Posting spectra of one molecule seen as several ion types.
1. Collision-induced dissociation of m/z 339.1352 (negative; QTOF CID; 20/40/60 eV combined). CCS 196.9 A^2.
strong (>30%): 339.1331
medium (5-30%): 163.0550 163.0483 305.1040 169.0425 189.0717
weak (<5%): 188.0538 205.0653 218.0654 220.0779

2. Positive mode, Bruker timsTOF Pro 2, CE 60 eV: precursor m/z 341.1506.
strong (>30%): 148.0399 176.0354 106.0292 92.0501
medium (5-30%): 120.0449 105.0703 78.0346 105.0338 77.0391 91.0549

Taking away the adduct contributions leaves 340.1425 from 339.1352 as [M-H]-, 340.1433 from 341.1506 as [M+H]+.
Provide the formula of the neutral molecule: C19H20N2O4. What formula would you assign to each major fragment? from the [M-H]- precursor, 305.1040 C19H15NO3-. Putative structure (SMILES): Cc1ccccc1CC(CO)NC(=O)c1ccc2c(c1)OCC(=O)N2.
